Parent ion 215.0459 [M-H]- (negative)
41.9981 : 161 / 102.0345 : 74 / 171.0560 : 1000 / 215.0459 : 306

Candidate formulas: C8H12ClF3O (+1.4 ppm), C11H8N2O3 (-1.5 ppm), C7H12F3O2P (+2.2 ppm), C6H9ClN6O (+2.5 ppm), C6H8F4N2O2 (+4.6 ppm); 6 CHNOPSFCl formulas within 5 ppm. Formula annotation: C11H8N2O3. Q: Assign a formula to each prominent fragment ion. 171.0560 C10H7N2O-; 41.9981 CNO-. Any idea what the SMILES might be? c1(-c2cccnc2)ccc(C(=O)O)c(=O)[nH]1. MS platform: Orbitrap ID-X. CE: stepped or merged NCE 20/30/60.
